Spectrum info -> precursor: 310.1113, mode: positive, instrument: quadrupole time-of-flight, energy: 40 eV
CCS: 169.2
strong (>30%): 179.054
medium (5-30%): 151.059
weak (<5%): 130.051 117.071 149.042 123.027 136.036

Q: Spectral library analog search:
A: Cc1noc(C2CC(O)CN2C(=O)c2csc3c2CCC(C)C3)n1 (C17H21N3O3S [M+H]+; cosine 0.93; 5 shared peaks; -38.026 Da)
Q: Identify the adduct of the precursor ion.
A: [M+H]+
Q: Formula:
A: C15H19NO4S
Q: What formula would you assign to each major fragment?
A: 179.054 C10H11OS+; 151.059 C9H11S+; 130.051 C5H8NO3+
Q: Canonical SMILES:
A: CC1CCc2c(C(=O)N3CCOC(C(=O)O)C3)csc2C1
Q: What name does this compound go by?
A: 4-(6-methyl-4,5,6,7-tetrahydro-1-benzothiophene-3-carbonyl)morpholine-2-carboxylic acid
